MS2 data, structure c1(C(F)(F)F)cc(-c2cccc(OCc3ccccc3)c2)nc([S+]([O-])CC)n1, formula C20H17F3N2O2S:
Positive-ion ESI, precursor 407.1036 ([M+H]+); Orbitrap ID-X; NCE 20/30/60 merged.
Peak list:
tall: 91.0538. medium: 379.0721. short: 260.0224	65.0382	407.1042	151.0571.
